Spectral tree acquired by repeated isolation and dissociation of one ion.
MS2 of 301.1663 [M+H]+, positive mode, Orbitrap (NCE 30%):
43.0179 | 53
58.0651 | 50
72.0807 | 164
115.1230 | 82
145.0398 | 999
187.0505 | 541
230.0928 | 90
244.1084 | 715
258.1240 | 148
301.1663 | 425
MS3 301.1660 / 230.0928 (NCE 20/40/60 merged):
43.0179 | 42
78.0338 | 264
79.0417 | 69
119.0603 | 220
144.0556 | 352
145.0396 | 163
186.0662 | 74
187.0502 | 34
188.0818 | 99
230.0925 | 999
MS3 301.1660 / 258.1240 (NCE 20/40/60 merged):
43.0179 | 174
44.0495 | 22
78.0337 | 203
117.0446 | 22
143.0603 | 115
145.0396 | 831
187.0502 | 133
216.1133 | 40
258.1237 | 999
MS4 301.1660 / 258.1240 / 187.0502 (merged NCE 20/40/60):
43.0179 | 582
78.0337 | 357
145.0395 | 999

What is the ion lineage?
C16H21N4O2+, minus C4H9N gives C12H12N3O2+
C16H21N4O2+, minus C2H5N gives C14H16N3O2+, minus C4H9N gives C10H7N2O2+
Q: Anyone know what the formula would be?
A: C16H20N4O2
Q: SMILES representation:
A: Cc1onc(-c2cccnc2)c1C(=O)N1CCCN(C)CC1
